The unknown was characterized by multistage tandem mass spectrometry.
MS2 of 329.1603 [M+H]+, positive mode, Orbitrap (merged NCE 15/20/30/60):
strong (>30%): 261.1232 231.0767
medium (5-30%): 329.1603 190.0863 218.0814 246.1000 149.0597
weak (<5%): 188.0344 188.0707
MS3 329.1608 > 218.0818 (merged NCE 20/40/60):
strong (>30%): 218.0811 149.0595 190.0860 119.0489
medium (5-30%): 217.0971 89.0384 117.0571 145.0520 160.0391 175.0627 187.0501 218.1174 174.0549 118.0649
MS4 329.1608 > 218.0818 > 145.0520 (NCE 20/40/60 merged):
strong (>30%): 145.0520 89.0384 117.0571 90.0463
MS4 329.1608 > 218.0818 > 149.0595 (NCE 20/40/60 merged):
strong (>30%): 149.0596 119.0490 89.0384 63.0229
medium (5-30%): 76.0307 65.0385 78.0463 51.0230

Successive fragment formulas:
C17H21N4O3+ -(C5H9N3)-> C12H12NO3+ -(C3H5O2)-> C9H7NO+
Q: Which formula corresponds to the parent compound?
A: C17H20N4O3
Q: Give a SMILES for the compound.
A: COc1ccc(OC)c2c1cc(C(=O)NCCn1ccnc1)n2C
